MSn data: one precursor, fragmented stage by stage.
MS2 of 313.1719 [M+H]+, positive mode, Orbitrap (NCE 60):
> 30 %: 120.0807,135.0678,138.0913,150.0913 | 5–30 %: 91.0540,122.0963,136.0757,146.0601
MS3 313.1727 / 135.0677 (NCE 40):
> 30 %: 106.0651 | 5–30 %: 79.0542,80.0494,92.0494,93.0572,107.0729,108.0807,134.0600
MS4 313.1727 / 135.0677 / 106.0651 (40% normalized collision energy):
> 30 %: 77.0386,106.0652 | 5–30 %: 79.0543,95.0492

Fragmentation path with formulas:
C16H23F2N2O2+, minus C8H14F2NO gives C8H9NO+, minus CHO gives C7H8N+
- Predicted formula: C16H22F2N2O2
- Molecular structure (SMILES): C1CC(F)(F)CCC1C(=O)NCc1c(C)cc(C)nc1OC
- Chemical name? 4,4-difluoro-N-[(2-methoxy-4,6-dimethylpyridin-3-yl)methyl]cyclohexane-1-carboxamide
